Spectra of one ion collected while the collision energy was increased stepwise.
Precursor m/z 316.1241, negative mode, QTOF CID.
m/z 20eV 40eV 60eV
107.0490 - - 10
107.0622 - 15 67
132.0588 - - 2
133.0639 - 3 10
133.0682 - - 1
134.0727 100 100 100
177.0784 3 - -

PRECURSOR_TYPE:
[M-H]-
Fragment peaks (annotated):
134.0727 C7H8N3-; 107.0622 C6H7N2-
Identify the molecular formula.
C15H19N5OS
Which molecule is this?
1-(2-cyclopropylpyrimidin-5-yl)-3-[2-(5-methyl-1,3-thiazol-2-yl)propyl]urea
Annotation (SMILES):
Cc1cnc(C(C)CNC(=O)Nc2cnc(C3CC3)nc2)s1
